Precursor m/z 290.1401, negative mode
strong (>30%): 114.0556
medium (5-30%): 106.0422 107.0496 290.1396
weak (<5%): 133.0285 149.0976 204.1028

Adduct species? [M-H]-
Identify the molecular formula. C16H21NO4
Parent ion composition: C16H20NO4-
Peak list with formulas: 114.0556 C5H8NO2-, 107.0496 C7H7O-, 106.0422 C7H6O-
The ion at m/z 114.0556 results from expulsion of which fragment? C11H12O2
What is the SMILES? CC(C)Oc1ccccc1CC(=O)N1CCC(C(=O)O)C1
Instrument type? Bruker timsTOF Pro 2
CE: stepped 20/40/60 eV
CCS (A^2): 182.7
